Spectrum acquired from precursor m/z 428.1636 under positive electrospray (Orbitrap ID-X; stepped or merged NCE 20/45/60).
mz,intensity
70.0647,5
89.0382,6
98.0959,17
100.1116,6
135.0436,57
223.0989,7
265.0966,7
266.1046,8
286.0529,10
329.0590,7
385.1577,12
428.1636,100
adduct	[M+H]+
formula	C22H25N3O4S
smiles	COc1ccc(-c2nnc(-c3ccc(C)c(S(=O)(=O)N4CCCCCC4)c3)o2)cc1
name	1-{5-[5-(4-METHOXYPHENYL)-1,3,4-OXADIAZOL-2-YL]-2-METHYLBENZENESULFONYL}AZEPANE
